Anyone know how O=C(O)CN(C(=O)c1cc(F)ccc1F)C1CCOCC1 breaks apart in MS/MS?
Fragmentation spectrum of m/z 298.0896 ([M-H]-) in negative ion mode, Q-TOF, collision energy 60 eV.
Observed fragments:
mz,intensity
73.009,195
93.015,999
95.031,25
113.021,173
CCS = 166.8
